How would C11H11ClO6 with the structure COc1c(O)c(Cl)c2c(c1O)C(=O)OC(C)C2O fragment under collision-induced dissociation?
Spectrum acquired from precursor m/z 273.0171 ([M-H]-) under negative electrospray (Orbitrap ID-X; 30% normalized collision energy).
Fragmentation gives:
# W, up to 5%
150.032,177.991,194.022,222.016
# M, 5 to 30%
149.996,178.027,273.016
# S, over 30%
257.992
